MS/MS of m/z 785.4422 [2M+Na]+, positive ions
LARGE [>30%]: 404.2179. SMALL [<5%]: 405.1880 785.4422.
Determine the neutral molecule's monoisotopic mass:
381.2277
Which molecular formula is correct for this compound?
C20H27N7O
Peak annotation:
404.2179 C20H27N7NaO+
MS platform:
Bruker timsTOF Pro 2
Collision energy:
20 eV
Collision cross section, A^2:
280.6
